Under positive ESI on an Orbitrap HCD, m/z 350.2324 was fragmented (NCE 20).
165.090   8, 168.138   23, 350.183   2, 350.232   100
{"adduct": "[M+H]+", "neutral_mass": "349.2253", "formula": "C20H31NO4", "precursor_ion": "C20H32NO4+", "class": "Phenols / Tyrosols and derivatives", "groups": "alcohol, methoxy, tertiary amine, benzene ring, pyrrolidine", "name": "Vernakalant", "smiles": "COc1ccc(CCOC2CCCCC2N2CCC(O)C2)cc1OC"}
